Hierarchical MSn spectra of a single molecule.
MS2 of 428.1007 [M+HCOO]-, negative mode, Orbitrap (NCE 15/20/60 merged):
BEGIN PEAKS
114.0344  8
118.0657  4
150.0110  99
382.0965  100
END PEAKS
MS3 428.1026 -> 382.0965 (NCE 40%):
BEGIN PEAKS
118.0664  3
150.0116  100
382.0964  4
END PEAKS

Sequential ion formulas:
C21H19ClN3O5- -(CH2O2)-> C20H17ClN3O3-
- Suggest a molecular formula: C20H18ClN3O3
- What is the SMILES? CC(NC(=O)c1cc2cc(Cl)ccc2[nH]1)c1cccc(N2CCOC2=O)c1
